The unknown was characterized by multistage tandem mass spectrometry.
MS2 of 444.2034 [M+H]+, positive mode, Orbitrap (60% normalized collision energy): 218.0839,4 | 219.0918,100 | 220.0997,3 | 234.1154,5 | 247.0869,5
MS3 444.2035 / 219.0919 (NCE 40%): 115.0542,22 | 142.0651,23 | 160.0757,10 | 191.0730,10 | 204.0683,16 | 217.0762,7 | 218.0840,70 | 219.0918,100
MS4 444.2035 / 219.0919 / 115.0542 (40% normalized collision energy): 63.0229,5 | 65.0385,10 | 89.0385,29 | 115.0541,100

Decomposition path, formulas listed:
C25H26N5O3+, minus C10H15N3O3 gives C15H11N2+
FORMULA	C25H25N5O3
SMILES	Cc1ccc2nc(-c3cccnc3)cc(C(=O)N3CCCC3CC3(C)NC(=O)NC3=O)c2c1
